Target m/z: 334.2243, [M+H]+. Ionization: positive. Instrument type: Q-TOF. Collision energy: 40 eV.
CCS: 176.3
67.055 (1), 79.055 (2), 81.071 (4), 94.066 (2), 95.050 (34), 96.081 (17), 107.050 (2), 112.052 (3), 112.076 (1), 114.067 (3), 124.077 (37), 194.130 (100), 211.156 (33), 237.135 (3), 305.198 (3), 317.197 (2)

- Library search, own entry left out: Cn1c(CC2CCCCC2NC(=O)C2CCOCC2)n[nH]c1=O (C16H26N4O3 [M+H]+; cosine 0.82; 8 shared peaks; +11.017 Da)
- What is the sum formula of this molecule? C17H27N5O2
- Assigned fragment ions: 194.130 C10H16N3O+; 124.077 C7H10NO+; 95.050 C6H7O+
- Structural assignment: C1(Cc2n[nH]c(=O)n2C)CCCCC1NC(=O)C=C1CCNCC1
